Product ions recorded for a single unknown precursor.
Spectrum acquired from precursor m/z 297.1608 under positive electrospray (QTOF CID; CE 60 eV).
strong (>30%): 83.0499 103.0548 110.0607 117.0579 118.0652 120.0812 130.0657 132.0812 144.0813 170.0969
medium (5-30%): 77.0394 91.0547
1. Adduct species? [M+H-H2O]+
2. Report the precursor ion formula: C18H21N2O2+
3. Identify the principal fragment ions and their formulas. 132.0812 C9H10N+, 130.0657 C9H8N+, 110.0607 C6H8NO+
4. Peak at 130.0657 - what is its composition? C9H8N+
5. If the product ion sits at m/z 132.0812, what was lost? C9H11NO2
6. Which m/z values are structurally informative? 91.0547 = benzyl/tropylium; 77.0394 = phenyl
7. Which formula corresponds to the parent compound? C18H22N2O3
8. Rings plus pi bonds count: 9
9. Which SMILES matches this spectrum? CC(NCc1ccc(CO)o1)c1cccc(N2CCCC2=O)c1
